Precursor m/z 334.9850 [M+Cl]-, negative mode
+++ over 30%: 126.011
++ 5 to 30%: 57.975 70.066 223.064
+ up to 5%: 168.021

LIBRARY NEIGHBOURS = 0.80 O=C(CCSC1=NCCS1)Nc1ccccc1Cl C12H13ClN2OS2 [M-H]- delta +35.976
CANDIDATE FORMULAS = C12H13ClN2OS2 (-0.6 ppm), C8H11F2N2O4PS (+3.6 ppm), C10H14Cl2O6 (-3.8 ppm), C8H14FN2O3PS2 (-3.8 ppm), C8H13Cl2F3O4 (+4.3 ppm); 41 CHNOPSFCl formulas within 5 ppm
FORMULA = C12H13ClN2OS2
PRECURSOR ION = C12H13Cl2N2OS2-
GROUPS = amide; thioether; benzene ring; aryl chloride
SMILES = C(CSC1=NCCS1)C(=O)Nc1ccc(Cl)cc1
NAME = N-(4-chlorophenyl)-3-(4,5-dihydro-1,3-thiazol-2-ylsulfanyl)propanamide
INSTRUMENT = Orbitrap ID-X
COLLISION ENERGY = NCE 60%
